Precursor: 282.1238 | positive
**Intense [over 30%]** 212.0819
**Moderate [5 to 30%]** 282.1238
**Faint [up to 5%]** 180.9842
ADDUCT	[M+H]+
FORMULA	C16H15N3O2
SMILES	Cc1ccnc2ccc(-c3nc(C4CCCO4)no3)cc12
INSTRUMENT	Orbitrap ID-X
COLLISION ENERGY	NCE 20%
